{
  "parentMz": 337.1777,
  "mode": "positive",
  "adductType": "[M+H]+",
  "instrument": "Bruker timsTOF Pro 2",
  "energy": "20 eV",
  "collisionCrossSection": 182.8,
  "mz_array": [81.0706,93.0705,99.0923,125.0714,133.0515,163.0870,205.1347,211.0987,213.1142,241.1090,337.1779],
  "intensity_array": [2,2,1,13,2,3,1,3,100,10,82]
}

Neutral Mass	336.1699
Precursor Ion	C18H21N6O+
Formula	C18H20N6O
Rdbe	12
Groups	nitrile; pyrrolidine
Smiles	n1oc(C23CCCC2CN(c2cnc(C#N)cn2)C3)nc1CC1CC1
